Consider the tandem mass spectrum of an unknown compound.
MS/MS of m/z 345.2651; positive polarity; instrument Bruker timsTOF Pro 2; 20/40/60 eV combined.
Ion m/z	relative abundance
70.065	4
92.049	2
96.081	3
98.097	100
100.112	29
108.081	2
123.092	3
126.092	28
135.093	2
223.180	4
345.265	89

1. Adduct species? [M+H]+
2. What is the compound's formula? C20H32N4O
3. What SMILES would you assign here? CCN(CC(=O)N1CCCC(N(C)Cc2ccccn2)CC1)C1CC1
